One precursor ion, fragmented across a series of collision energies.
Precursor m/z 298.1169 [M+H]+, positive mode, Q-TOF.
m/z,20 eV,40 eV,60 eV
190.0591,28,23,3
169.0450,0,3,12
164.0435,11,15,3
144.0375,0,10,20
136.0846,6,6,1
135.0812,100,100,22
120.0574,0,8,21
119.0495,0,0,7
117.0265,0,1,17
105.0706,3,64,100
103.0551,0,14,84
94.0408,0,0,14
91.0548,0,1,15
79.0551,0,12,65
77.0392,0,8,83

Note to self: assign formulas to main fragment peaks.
190.0591 C7H7F3N3+; 164.0435 C5H5F3N3+; 135.0812 C9H11O+
Based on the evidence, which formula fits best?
C14H14F3N3O
Any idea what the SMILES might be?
FC(F)(F)c1ccnc(NC(C)c2ccccc2OC)n1
